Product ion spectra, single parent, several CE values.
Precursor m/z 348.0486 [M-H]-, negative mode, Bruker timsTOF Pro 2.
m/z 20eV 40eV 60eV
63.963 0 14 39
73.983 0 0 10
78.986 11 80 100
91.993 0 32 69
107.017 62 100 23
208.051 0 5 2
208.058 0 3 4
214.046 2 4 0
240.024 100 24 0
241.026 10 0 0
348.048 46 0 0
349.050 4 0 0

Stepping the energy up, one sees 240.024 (C12H6N3OS-) lose its lead to 78.986 (CH3O2S-).
1. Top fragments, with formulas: 240.024 C12H6N3OS-, 107.017 C3H7O2S-, 78.986 CH3O2S-, 63.963 O2S-
2. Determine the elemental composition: C15H15N3O3S2
3. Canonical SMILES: CC(C(=O)Nc1ccc(-c2cn3ccsc3n2)cc1)S(C)(=O)=O
